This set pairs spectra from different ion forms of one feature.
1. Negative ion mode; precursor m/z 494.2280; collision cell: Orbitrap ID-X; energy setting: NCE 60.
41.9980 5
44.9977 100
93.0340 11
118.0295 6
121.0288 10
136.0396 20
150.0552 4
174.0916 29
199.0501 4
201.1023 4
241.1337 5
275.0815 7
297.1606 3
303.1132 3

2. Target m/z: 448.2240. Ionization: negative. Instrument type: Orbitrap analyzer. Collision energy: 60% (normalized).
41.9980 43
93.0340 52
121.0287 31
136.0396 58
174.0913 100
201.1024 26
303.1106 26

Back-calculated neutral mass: 449.2298 from 494.2280 as [M+HCOO]-; 449.2313 from 448.2240 as [M-H]-.
1. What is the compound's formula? C26H31N3O4
2. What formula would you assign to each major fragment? from the [M+HCOO]- precursor, 275.0815 C17H11N2O2-; 174.0916 C11H12NO-; 136.0396 C7H6NO2-; 121.0288 C7H5O2-; 93.0340 C6H5O-
3. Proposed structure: CCC(=O)Nc1ccc2c(c1)CN(C(=O)c1ccccc1OC)C(C(=O)N1CCCCC1)C2
4. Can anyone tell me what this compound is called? N-[2-(2-METHOXYBENZOYL)-3-(PIPERIDINE-1-CARBONYL)-1,2,3,4-TETRAHYDROISOQUINOLIN-7-YL]PROPANAMIDE
